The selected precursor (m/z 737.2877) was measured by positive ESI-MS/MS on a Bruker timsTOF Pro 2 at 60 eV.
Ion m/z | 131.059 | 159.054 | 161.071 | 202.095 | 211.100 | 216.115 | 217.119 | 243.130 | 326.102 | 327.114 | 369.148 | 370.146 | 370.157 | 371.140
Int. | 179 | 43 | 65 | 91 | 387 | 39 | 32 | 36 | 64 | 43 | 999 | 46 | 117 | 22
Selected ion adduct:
[2M+H]+
Molecular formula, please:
C20H21ClN4O
Assign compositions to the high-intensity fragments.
369.148 C20H22ClN4O+, 211.100 C11H16ClN2+, 161.071 C9H9N2O+, 159.054 C9H7N2O+, 131.059 C8H7N2+
Degrees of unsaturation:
12
Give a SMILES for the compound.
O=C(Cc1c[nH]c2ncccc12)N1CCCN(c2ccccc2Cl)CC1
What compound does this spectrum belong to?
1-[4-(2-chlorophenyl)-1,4-diazepan-1-yl]-2-{1H-pyrrolo[2,3-b]pyridin-3-yl}ethan-1-one
